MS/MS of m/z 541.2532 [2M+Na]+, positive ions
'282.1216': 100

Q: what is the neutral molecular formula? C14H17N3O2. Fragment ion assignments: 282.1216 C14H17N3NaO2+. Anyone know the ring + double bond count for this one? 8. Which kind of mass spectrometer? Bruker timsTOF Pro 2. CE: 20/40/60 eV combined. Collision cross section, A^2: 227.3.
